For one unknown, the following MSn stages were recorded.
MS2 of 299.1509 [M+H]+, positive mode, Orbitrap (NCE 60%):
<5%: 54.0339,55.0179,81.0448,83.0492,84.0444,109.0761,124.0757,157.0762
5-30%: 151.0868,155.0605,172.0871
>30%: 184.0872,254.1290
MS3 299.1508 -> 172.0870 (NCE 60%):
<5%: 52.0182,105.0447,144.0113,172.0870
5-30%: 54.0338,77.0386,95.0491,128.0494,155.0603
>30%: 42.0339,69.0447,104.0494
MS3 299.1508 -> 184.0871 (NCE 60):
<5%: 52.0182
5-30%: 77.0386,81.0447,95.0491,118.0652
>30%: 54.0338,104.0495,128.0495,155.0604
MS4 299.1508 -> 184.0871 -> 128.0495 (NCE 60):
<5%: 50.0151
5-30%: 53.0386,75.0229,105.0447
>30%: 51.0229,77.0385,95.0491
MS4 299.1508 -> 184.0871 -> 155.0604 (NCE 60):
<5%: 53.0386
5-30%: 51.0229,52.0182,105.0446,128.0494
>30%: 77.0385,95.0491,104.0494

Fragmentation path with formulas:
C16H19N4O2+ -(C6H9NO2)-> C10H10N3+
C16H19N4O2+ -(C5H9NO2)-> C11H10N3+ -(C2H4N2)-> C9H6N+
C16H19N4O2+ -(C5H9NO2)-> C11H10N3+ -(CH3N)-> C10H7N2+
Q: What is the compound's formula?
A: C16H18N4O2
Q: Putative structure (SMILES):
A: NC(=O)C1(O)CCN(c2ccnc(-c3ccccc3)n2)CC1
